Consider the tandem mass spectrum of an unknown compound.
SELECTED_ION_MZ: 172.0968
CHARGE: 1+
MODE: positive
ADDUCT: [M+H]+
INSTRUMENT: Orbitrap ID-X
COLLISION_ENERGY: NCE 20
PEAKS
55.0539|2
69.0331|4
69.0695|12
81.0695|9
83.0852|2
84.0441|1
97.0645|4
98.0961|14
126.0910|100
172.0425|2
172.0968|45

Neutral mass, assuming [M+H]+: 172.0968 - 1.0073 = 171.0895 Da.
One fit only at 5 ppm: C8H13NO3 (error -0.1 ppm, ring plus double bond equivalents 3).
Diagnostic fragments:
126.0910 C7H12NO+, loss of formic acid (or H2O + CO) (CH2O2)
98.0961 C6H12N+, loss of C2H2O3
97.0645 C6H9O+, loss of C2H5NO2
81.0695 C6H9+, loss of C2H5NO3
69.0695 C5H9+, loss of C3H5NO3
69.0331 C4H5O+, loss of C4H9NO2
Suggested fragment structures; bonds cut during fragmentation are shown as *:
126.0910 *C1(C(C)C)CNC(=O)C1
Thus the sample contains 5-oxo-3-(propan-2-yl)pyrrolidine-3-carboxylic acid (C8H13NO3), drawn as CC(C)C1(C(=O)O)CNC(=O)C1.
Chiral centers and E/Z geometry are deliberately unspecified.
